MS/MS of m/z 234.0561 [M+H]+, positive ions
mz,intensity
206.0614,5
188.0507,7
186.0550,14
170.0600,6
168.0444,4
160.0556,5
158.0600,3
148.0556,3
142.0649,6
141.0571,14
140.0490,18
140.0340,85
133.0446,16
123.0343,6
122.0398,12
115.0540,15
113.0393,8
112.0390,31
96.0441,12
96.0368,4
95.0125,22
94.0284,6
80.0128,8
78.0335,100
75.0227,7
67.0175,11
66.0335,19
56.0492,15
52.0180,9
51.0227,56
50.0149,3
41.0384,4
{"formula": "C12H8FNO3", "fragments": "186.0550 C11H8NO2+; 141.0571 C10H7N+; 140.0490 C10H6N+; 140.0340 C6H6NO3+; 112.0390 C5H6NO2+; 96.0441 C5H6NO+; 78.0335 C5H4N+; 66.0335 C4H4N+", "groups": "carboxylic acid, benzene ring, pyridine, aryl fluoride", "smiles": "O=C(O)c1ccc(Oc2ccccc2F)nc1", "instrument": "Orbitrap ID-X", "collision_energy": "NCE 60%"}
